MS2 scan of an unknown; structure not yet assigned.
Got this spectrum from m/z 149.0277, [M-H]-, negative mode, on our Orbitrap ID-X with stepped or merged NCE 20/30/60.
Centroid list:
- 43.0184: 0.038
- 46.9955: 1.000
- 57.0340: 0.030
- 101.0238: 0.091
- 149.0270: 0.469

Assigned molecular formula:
C5H10O3S
Best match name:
2-Hydroxy-4-(methylthio)butyric acid
SMILES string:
CSCCC(O)C(=O)O
